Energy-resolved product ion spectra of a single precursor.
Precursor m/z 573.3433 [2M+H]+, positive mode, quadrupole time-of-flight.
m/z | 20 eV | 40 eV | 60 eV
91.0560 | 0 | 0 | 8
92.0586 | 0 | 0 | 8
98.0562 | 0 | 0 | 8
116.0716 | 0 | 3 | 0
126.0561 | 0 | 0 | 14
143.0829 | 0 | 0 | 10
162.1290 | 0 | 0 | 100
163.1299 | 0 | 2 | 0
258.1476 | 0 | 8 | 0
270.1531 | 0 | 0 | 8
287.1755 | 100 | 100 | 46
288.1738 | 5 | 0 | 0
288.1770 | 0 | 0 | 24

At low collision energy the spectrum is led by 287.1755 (C17H23N2O2+); at high energy, 162.1290 (C11H16N+) takes over.
- Provide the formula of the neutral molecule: C17H22N2O2
- Structural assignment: O=C1CCC(C(=O)N2CCCC2Cc2ccccc2)CN1
